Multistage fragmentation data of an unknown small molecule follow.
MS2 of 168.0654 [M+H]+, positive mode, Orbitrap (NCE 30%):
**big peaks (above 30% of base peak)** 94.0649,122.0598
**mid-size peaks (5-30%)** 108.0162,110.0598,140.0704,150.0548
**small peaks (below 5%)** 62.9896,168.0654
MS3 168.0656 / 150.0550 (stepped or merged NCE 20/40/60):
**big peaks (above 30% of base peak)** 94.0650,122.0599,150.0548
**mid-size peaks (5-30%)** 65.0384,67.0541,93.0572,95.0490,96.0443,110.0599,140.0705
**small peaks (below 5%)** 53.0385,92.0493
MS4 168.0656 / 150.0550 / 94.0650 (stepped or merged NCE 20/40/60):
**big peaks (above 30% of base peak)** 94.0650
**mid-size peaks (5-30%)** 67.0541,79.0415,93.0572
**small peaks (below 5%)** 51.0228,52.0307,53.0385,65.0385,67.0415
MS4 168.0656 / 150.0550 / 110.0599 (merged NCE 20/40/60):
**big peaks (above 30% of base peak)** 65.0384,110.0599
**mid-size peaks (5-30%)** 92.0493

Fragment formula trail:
C8H10NO3+, minus H2O gives C8H8NO2+, minus C2O2 gives C6H8N+
C8H10NO3+, minus H2O gives C8H8NO2+, minus C2O gives C6H8NO+
formula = C8H9NO3
smiles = Cc1ccn(CC(=O)O)c(=O)c1
name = (4-Methyl-2-oxo-2H-pyridin-1-yl)-acetic acid
